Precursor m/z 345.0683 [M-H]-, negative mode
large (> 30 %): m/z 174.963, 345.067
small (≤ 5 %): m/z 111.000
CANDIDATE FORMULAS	C14H19ClN2O4S (+0.5 ppm), C17H18ClF3S (-4.1 ppm), C10H12F2N8O2S (-4.7 ppm), C18H11ClN6 (+6.4 ppm), C13H16FN2O6P (+7.4 ppm); 114 CHNOPSFCl formulas within 10 ppm
FORMULA	C14H19ClN2O4S
SMILES	C=CCC(C)NC(=O)C(CO)NS(=O)(=O)c1ccc(Cl)cc1
NAME	2-(4-chlorobenzenesulfonamido)-3-hydroxy-N-(pent-4-en-2-yl)propanamide
INSTRUMENT	Bruker timsTOF Pro 2
COLLISION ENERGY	20 eV
CCS	177.3
